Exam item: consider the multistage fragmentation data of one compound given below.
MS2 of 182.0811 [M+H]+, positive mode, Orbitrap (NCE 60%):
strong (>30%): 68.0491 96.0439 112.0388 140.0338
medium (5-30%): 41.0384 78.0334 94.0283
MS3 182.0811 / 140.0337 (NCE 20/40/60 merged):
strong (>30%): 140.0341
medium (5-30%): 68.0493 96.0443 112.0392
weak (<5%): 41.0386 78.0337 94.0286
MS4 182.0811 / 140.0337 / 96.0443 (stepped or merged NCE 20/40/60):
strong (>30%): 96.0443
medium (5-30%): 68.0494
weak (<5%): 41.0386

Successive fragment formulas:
C9H12NO3+, minus C3H6 gives C6H6NO3+, minus CO2 gives C5H6NO+
Proposed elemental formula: C9H11NO3. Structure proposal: CC(C)Oc1cncc(C(=O)O)c1. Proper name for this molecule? 5-Isopropoxynicotinic acid.
